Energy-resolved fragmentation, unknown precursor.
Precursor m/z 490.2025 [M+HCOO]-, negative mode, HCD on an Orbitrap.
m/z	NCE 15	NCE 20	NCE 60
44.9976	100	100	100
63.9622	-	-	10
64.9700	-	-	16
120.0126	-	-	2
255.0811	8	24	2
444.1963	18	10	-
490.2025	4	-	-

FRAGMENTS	444.1963 C23H30N3O4S-, 255.0811 C11H15N2O3S-, 64.9700 HO2S-
FORMULA	C23H31N3O4S
SMILES	C(CCC(=O)NCCS(=O)(=O)N1CCN(c2ccccc2OC)CC1)c1ccccc1
